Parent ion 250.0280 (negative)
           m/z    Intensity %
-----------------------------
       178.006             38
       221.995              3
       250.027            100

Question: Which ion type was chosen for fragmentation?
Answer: [M-H]-
Question: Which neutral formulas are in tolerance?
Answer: C12H10ClNO3 (+1.4 ppm), C13H5F4N (-2.1 ppm), C7H13ClF3NOS (-2.3 ppm), C10H12ClF2NS (+2.3 ppm), C8H11F2N3S2 (-3.9 ppm); 14 CHNOPSFCl formulas within 5 ppm
Question: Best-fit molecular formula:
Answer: C12H10ClNO3
Question: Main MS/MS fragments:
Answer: 221.995 C10H5ClNO3-, 178.006 C9H5ClNO-
Question: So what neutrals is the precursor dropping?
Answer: C2H4 (ethylene) to 221.995
Question: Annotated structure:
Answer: CCOC(=O)c1[nH]c2ccc(Cl)cc2c1C=O
Question: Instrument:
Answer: Orbitrap ID-X
Question: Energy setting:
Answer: 20% (normalized)
